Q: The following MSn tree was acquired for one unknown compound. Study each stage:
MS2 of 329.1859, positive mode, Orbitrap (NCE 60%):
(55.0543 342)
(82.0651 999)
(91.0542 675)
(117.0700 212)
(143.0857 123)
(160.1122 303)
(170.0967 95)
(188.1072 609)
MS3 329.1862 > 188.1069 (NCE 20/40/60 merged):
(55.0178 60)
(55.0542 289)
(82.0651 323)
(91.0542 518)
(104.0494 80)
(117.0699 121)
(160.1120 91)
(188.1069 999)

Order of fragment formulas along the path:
C19H25N2O3+ -(C7H11NO2)-> C12H14NO+
Precursor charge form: [M+H]+. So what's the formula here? C19H24N2O3. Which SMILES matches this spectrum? O=C(NCC1C2COCC12)C(c1ccccc1)N1CCCCC1=O.
